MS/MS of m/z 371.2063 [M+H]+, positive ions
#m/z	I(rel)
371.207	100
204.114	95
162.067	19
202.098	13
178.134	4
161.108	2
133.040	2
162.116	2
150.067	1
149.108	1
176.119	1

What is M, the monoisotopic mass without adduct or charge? 370.1980
Elemental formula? C18H25F3N4O
Peak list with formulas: 204.114 C11H14N3O+; 202.098 C11H12N3O+; 162.067 C8H8N3O+
Known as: 1-{[2-(pyrrolidin-1-yl)pyridin-4-yl]methyl}-3-[4-(trifluoromethyl)cyclohexyl]urea
Tentative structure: O=C(NCc1ccnc(N2CCCC2)c1)NC1CCC(C(F)(F)F)CC1
Which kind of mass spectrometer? Bruker timsTOF Pro 2
Energy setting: stepped 20/40/60 eV
Collision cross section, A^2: 192.4
